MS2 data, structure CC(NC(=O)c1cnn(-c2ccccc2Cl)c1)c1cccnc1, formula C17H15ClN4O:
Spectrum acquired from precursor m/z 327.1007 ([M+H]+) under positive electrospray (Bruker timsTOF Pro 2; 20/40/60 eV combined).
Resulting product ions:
above 30% of base peak:
205.017; 327.101
5-30%:
80.050; 106.065; 107.064; 142.052; 150.011
Collision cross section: 186.3
